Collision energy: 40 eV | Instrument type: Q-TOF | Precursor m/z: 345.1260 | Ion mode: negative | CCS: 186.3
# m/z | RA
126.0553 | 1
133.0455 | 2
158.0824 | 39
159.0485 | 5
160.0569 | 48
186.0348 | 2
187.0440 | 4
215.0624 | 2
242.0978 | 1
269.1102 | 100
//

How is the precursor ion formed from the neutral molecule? [M-H]-. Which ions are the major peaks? 269.1102 C16H14FN2O-; 187.0440 C11H6FNO-; 160.0569 C10H7FN-; 158.0824 C7H12NO3-. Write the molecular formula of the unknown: C18H19FN2O4. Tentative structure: COCC1(C(=O)O)CCN(C(=O)c2c[nH]cc2-c2ccc(F)cc2)C1.
